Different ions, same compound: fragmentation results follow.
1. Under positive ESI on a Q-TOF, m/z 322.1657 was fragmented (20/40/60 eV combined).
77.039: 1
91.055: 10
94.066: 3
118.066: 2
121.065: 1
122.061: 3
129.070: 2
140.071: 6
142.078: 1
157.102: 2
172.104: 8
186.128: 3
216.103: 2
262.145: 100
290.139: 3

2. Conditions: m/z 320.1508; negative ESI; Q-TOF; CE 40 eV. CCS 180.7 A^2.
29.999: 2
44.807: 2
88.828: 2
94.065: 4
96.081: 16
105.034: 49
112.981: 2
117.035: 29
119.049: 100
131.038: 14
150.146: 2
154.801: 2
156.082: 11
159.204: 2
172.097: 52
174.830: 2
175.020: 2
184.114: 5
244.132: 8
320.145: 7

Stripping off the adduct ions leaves 321.1584 from 322.1657 as [M+H]+; 321.1581 from 320.1508 as [M-H]-.
1. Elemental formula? C17H23NO5
2. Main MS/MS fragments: from the [M+H]+ precursor, 262.145 C15H20NO3+; 186.128 C13H16N+; 140.071 C7H10NO2+; 94.066 C6H8N+; 91.055 C7H7+
3. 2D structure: COCC1(C(=O)O)CCN(C(=O)C(OC)c2ccccc2)CC1
